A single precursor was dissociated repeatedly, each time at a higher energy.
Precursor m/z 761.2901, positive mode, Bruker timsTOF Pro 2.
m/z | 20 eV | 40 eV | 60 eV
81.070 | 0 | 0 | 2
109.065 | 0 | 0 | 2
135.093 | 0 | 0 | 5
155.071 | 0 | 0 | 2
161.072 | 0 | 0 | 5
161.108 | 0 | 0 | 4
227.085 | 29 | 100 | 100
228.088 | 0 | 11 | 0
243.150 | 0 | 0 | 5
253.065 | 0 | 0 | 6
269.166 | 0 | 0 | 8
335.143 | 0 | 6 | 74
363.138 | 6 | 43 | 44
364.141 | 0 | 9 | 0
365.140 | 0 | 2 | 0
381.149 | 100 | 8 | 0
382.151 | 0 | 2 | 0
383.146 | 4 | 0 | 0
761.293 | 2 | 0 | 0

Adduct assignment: [2M+H]+
Neutral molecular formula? C18H24N2O5S
Output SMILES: Cc1ccc(NC(=O)C2CCCC(C(=O)O)C2)cc1N1CCCS1(=O)=O
